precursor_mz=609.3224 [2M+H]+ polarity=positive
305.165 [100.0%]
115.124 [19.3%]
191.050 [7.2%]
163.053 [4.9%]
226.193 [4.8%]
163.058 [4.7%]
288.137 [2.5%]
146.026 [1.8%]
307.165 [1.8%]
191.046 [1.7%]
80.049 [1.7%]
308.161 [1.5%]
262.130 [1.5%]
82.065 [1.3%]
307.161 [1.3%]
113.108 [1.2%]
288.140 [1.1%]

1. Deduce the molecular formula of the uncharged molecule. C12H24N4O3S
2. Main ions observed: 226.193 C12H24N3O+, 163.053 C5H11N2O2S+, 115.124 C6H15N2+
3. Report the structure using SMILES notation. CC1CN(C)CCN1C(=O)C1CCN(S(N)(=O)=O)CC1
4. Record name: 4-(2,4-dimethylpiperazine-1-carbonyl)piperidine-1-sulfonamide
5. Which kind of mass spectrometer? Bruker timsTOF Pro 2
6. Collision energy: 20/40/60 eV combined
7. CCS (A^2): 244.8
